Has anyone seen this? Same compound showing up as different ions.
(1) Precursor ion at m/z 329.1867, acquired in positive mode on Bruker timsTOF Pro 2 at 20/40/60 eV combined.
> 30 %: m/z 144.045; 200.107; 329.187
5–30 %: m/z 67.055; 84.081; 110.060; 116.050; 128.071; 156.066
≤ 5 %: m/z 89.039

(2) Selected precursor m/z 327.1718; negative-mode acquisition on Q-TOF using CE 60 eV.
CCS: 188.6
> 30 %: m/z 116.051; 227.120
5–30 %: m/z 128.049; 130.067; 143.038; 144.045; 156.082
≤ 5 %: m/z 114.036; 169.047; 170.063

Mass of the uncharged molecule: 328.1794 from 329.1867 as [M+H]+, 328.1791 from 327.1718 as [M-H]-.
Question: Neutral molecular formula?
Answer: C19H24N2O3
Question: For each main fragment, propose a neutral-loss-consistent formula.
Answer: from the [M-H]- precursor, 227.120 C14H15N2O-; 144.045 C9H6NO-; 143.038 C9H5NO-; 130.067 C9H8N-; 116.051 C8H6N-
Question: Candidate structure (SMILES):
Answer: CC(C)Cn1cc(C(=O)N2CCC(C(=O)O)CC2)c2ccccc21
Question: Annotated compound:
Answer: 1-[1-(2-methylpropyl)-1H-indole-3-carbonyl]piperidine-4-carboxylic acid
